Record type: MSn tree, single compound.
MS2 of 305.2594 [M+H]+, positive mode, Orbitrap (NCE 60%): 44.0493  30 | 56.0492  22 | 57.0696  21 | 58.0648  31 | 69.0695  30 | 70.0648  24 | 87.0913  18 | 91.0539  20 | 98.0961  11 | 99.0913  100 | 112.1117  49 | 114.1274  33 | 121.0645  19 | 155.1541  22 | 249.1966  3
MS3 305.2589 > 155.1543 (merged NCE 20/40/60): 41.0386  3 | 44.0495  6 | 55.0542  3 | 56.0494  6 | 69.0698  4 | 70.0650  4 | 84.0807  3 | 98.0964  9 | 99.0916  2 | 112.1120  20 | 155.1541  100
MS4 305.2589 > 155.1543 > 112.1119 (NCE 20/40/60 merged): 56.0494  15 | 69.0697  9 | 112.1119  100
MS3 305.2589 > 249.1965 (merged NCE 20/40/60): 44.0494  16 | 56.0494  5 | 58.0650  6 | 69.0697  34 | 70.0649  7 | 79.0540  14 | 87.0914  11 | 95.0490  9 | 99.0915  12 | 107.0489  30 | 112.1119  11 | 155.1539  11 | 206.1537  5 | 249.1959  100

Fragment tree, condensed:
C19H33N2O+ -(C10H14O)-> C9H19N2+ -(C2H5N)-> C7H14N+
C19H33N2O+ -(C4H8)-> C15H25N2O+
Question: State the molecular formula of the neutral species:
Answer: C19H32N2O
Question: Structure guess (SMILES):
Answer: CC(C)(C)c1ccccc1OCCCCCN1CCNCC1
